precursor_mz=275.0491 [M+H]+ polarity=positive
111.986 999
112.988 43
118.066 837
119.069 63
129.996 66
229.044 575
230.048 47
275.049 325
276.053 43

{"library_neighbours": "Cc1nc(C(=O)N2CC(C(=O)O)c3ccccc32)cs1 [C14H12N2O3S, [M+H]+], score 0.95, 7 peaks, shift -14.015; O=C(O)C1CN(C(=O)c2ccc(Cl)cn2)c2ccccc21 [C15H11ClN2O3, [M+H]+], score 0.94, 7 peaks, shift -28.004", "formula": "C13H10N2O3S", "fragments": "229.044 C12H9N2OS+, 118.066 C8H8N+, 111.986 C4H2NOS+", "neutral_losses": "CH2O2 (formic acid (or H2O + CO)) to 229.044", "groups": "carboxylic acid; amide; benzene ring; thiazole", "smiles": "O=C(O)C1CN(C(=O)c2cscn2)c2ccccc21", "name": "1-(1,3-thiazole-4-carbonyl)-2,3-dihydro-1H-indole-3-carboxylic acid", "instrument": "Bruker timsTOF Pro 2", "collision_energy": "20 eV", "ccs": "155.2"}
